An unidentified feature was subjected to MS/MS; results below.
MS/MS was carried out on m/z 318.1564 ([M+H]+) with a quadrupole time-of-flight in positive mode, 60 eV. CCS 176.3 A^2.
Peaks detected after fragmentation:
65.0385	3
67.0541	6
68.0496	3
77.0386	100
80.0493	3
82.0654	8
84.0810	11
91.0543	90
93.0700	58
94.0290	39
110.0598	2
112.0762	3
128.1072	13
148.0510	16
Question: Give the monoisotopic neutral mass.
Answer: 317.1488
Question: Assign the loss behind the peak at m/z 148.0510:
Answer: C8H14N2O2
Question: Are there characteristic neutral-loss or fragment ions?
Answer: 84.0810 = tetrahydropyridinium (piperidine type)
Question: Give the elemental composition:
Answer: C15H19N5O3
Question: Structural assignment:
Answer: O=C(NCc1nc(-c2ccco2)n[nH]1)N1C2CCC1CC(O)C2
